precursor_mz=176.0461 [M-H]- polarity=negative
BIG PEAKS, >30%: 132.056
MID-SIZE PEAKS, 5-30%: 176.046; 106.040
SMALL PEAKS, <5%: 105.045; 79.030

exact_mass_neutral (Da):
177.0538
Formula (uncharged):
C8H7N3O2
Top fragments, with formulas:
132.056 C7H6N3-
Structure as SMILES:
Cc1nc2ncccn2c1C(=O)O
Which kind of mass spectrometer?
Orbitrap ID-X
Which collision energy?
stepped or merged NCE 15/20/60
